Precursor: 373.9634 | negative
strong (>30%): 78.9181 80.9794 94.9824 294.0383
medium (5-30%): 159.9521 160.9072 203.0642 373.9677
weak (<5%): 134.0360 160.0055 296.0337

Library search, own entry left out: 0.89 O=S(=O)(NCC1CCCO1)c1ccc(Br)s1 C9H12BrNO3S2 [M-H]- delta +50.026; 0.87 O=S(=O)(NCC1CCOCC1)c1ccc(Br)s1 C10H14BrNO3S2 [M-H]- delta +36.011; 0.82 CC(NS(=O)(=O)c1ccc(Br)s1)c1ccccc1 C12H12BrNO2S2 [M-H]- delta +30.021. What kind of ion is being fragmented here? [M-H]-. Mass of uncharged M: 374.9711. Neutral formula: C12H14BrN3O2S2. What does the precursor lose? BrH (hydrogen bromide) to 294.0383. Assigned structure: O=S(=O)(NCC1CCn2ccnc2C1)c1ccc(Br)s1. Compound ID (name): 5-bromo-N-({5H,6H,7H,8H-imidazo[1,2-a]pyridin-7-yl}methyl)thiophene-2-sulfonamide. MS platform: Bruker timsTOF Pro 2. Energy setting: 40 eV. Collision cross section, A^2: 251.5.
